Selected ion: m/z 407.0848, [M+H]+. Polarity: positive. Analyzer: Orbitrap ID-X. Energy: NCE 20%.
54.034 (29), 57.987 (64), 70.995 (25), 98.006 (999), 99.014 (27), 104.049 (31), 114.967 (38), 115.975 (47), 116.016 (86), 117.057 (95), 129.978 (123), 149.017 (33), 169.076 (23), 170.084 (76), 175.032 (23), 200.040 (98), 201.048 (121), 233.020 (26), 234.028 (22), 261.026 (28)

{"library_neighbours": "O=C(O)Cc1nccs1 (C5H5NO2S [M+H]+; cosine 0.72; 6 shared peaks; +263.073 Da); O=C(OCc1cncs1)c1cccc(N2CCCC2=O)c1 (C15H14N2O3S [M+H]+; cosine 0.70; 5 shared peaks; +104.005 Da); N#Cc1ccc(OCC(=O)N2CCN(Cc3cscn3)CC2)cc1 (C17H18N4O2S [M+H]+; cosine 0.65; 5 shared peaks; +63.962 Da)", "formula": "C18H14N8S2", "fragments": "115.975 C4H4S2+; 114.967 C4H3S2+", "rdbe": "16", "groups": "thioether, benzene ring, alkyne", "smiles": "c1ccccc1-n1nnc(SCC#CCSc2nnn(-c3ccccc3)n2)n1", "name": "2-phenyl-5-({4-[(2-phenyl-2H-tetraazol-5-yl)sulfanyl]-2-butynyl}sulfanyl)-2H-tetraazole"}
